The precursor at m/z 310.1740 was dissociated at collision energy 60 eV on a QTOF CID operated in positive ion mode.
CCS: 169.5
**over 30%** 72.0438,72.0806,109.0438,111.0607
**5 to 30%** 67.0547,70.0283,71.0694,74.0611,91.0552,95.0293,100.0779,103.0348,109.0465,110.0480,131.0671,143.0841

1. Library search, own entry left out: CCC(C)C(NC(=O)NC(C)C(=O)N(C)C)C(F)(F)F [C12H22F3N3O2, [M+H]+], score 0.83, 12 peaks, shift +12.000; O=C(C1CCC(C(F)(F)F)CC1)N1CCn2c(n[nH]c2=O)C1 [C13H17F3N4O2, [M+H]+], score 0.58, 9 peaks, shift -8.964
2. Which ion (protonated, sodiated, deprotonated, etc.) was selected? [M+H]+
3. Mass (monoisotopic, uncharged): 309.1664
4. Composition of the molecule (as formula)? C13H22F3N3O2
5. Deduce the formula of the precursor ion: C13H23F3N3O2+
6. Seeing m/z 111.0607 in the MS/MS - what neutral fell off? C6H15F2N3O2
7. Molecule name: (2S)-2-{[(1-cyclopentyl-2,2,2-trifluoroethyl)carbamoyl]amino}-N,N-dimethylpropanamide
8. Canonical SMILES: CC(NC(=O)NC(C1CCCC1)C(F)(F)F)C(=O)N(C)C
